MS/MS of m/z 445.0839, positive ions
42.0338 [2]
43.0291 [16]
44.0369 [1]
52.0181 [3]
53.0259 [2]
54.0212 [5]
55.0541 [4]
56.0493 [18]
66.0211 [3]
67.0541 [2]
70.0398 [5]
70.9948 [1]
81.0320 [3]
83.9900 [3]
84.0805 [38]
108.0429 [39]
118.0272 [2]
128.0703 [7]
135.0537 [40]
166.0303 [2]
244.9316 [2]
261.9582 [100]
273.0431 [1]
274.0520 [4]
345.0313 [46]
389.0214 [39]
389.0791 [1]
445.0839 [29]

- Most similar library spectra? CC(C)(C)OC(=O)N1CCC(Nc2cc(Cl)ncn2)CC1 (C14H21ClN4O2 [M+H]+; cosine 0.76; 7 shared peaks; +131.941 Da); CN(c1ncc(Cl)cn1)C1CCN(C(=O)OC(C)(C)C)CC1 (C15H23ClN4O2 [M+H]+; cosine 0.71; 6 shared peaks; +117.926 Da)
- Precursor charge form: [M+H]+
- Mass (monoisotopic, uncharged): 444.0771
- What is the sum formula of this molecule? C15H21IN6O2
- Annotated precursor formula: C15H22IN6O2+
- Which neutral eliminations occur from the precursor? C4H8 (butene) to 389.0214; C5H8O2 (a Boc group, as isobutene + CO2) to 345.0313
- Top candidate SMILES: n1cnc2c(c1N)c(I)nn2C1CCCN(C(=O)OC(C)(C)C)C1
- Instrument: Orbitrap ID-X, MSn scans merged into one pseudo-MS2
- Energy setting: stepped or merged NCE 20/30/40/60
